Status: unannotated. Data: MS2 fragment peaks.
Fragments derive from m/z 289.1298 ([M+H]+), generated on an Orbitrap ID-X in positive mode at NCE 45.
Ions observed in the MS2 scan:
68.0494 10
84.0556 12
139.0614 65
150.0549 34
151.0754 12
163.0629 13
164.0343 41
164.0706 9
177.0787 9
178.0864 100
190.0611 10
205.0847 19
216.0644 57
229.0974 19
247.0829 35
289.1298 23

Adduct [M+H]+ -> M = 289.1298 - 1.0073 = 288.1225 Da
Tolerance 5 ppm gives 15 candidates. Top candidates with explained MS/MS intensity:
C14H16N4O3 +1.0 ppm, 100%
C14H24O2S2 +2.6 ppm, 38%
C11H17FN4O4 -3.0 ppm, 59%
C8H17N8O2P +4.6 ppm, 69%
C12H21N2O4P -4.8 ppm, 42%
Note: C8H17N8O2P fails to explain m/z 164.0343, but C14H16N4O3 accounts for it as C8H6NO3+.
Note: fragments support C14H16N4O3 best. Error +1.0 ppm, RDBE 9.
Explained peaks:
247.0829 C11H11N4O3+, loss of C3H6
178.0864 C10H12NO2+, loss of C4H5N3O
164.0343 C8H6NO3+, loss of C6H11N3
163.0629 C9H9NO2+, loss of C5H8N3O
151.0754 C9H11O2+, loss of C5H6N4O
150.0549 C8H8NO2+, loss of C6H9N3O
139.0614 C5H7N4O+, loss of C9H10O2
84.0556 C3H6N3+, loss of C11H11NO3
68.0494 C4H6N+, loss of C10H11N3O3
Substructures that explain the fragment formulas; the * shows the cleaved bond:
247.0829 *Oc1ccc(OC)cc1N(*)C(=O)c1cnnn1C
178.0864 *N1CC(C)Oc2ccc(OC)cc21
151.0754 *c1cc(OC)ccc1OC(*)C
139.0614 *CN(*)C(=O)c1cnnn1C
Confirmed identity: 6-methoxy-2-methyl-4-(1-methyl-1H-1,2,3-triazole-5-carbonyl)-3,4-dihydro-2H-1,4-benzoxazine, C14H16N4O3, O1c2ccc(OC)cc2N(C(=O)c2cnnn2C)CC1C
